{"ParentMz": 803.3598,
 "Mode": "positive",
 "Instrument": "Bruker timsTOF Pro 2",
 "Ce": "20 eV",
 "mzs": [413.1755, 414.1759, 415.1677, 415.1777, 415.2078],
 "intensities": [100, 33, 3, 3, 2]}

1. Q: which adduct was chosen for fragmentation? [2M+Na]+
2. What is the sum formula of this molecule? C18H26N6O2S
